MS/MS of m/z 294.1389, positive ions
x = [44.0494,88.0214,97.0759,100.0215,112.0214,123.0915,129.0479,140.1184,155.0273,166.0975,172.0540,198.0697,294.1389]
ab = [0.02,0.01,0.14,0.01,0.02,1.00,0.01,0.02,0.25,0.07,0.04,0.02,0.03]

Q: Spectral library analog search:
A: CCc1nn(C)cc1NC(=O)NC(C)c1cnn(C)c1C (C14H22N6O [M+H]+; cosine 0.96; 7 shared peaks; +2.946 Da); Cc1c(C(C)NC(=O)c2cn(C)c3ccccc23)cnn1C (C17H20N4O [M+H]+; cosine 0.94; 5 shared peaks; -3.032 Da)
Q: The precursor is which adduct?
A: [M+H]+
Q: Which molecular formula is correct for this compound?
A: C13H19N5OS
Q: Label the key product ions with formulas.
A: 155.0273 C6H7N2OS+; 123.0915 C7H11N2+; 97.0759 C5H9N2+
Q: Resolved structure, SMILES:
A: Cc1ncc(CNC(=O)NC(C)c2cnn(C)c2C)s1
Q: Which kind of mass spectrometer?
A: Orbitrap ID-X
Q: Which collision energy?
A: NCE 30
